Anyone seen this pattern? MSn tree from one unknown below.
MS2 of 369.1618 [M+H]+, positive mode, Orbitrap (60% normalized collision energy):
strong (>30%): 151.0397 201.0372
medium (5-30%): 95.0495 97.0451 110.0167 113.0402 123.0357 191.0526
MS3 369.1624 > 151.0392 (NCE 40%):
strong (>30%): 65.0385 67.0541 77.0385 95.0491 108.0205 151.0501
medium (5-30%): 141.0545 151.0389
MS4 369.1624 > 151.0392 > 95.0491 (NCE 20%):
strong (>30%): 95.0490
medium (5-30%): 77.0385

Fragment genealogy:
C18H23F2N2O4+ -(C10H16F2N2O)-> C8H7O3+ -(C2O2)-> C6H7O+
1. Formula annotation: C18H22F2N2O4
2. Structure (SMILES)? COc1ccc(C(=O)N2CCC(NC(=O)C3CC3)CC2)cc1OC(F)F
